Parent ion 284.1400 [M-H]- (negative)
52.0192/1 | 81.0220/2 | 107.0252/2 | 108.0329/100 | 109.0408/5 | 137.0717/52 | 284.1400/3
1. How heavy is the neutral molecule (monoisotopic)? 285.1477
2. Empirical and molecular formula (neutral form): C16H19N3O2
3. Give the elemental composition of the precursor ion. C16H18N3O2-
4. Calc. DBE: 9
5. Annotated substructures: urea, benzene ring, pyridine
6. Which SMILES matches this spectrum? CCn1cc(NC(=O)NC(C)c2ccccc2)ccc1=O
7. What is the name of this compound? 3-(1-ethyl-6-oxo-1,6-dihydropyridin-3-yl)-1-[(1S)-1-phenylethyl]urea
8. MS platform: Orbitrap ID-X, MSn scans merged into one pseudo-MS2
9. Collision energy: stepped or merged NCE 20/30/40/60
